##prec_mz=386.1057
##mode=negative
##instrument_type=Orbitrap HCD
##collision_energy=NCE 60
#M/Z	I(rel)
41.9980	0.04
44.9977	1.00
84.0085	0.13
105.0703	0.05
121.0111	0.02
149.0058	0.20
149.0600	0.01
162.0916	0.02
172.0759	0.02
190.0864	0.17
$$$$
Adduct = [M+HCOO]-
Candidate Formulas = C13H20N5O2PS (-0.1 ppm), C19H19NO3S (-3.1 ppm), C12H24NO6PS (+3.8 ppm), C15H21ClN3O2P (+4.4 ppm); 36 CHNOPSFCl formulas within 5 ppm
Formula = C19H19NO3S
Precursor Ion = C20H20NO5S-
Fragments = 190.0864 C11H12NO2-, 149.0058 C8H5OS-, 105.0703 C8H9-, 84.0085 C3H2NO2-, 41.9980 CNO-
Smiles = Cc1ccc(C(=O)NCC(O)c2cc(-c3ccco3)cs2)c(C)c1
